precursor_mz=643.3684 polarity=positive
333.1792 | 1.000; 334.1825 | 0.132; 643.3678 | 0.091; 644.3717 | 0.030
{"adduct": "[2M+Na]+", "formula": "C16H26N2O4", "fragments": "333.1792 C16H26N2NaO4+", "instrument": "Bruker timsTOF Pro 2", "collision_energy": "20 eV", "ccs": "239.5"}
